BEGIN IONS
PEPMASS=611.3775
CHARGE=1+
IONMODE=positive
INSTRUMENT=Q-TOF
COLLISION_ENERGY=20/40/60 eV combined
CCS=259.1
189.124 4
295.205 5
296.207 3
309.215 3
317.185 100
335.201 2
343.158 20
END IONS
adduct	[2M+Na]+
formula	C16H26N2O3
precursor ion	C32H52N4NaO6+
rdbe	5
name	methyl (1r,4r)-4-[(3aR,6aS)-5-methyl-octahydropyrrolo[3,4-c]pyrrole-2-carbonyl]cyclohexane-1-carboxylate
smiles	O=C(OC)C1CCC(C(=O)N2CC3CN(C)CC3C2)CC1
